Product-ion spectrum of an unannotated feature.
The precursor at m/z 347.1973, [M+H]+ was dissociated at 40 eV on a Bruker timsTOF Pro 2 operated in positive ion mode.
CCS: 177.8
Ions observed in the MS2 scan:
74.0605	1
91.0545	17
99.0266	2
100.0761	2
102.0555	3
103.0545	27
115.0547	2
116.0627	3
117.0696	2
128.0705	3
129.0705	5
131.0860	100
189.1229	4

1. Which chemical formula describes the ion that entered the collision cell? C19H27N2O4+
2. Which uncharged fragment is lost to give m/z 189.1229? C11H10O
3. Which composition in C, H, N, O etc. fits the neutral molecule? C19H26N2O4
4. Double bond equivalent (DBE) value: 8
5. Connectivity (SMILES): c1ccccc1C1(C(=O)N2CCOC(CN(C)CC(=O)O)C2)CCC1
